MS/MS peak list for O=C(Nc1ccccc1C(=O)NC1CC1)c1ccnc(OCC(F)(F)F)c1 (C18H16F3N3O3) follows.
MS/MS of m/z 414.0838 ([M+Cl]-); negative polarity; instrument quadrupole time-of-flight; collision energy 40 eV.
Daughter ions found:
INTENSE (over 30%): 201.067
MODERATE (5 to 30%): 227.057 378.109
FAINT (up to 5%): 154.053
